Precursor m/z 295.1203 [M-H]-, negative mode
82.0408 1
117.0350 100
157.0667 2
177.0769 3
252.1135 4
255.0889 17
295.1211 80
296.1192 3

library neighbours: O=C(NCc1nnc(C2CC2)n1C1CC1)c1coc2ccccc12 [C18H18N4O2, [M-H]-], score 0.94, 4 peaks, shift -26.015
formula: C16H16N4O2
smiles: Cc1nnc(CNC(=O)c2coc3ccccc23)n1C1CC1
instrument: Bruker timsTOF Pro 2
collision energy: 20 eV
ccs: 171.8
